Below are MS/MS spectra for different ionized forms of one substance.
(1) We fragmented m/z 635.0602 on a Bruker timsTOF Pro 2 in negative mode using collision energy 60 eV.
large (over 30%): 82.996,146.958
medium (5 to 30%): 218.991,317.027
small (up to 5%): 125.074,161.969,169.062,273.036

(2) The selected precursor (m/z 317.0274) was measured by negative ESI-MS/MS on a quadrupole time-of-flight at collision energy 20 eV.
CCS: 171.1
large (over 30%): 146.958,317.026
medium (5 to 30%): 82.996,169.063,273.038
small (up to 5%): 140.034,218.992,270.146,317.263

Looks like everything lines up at 318.0337 from 635.0602 as [2M-H]-, 318.0347 from 317.0274 as [M-H]- neutral.
Which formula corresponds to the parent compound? C11H14N2O5S2. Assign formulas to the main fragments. from the [M-H]- precursor, 273.038 C10H13N2O3S2-, 218.992 C6H7N2O3S2-, 169.063 C7H9N2O3-, 146.958 C4H3O2S2-, 82.996 C4H3S-. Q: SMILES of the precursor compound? O=C(CNS(=O)(=O)c1cccs1)NC1CC(C(=O)O)C1.
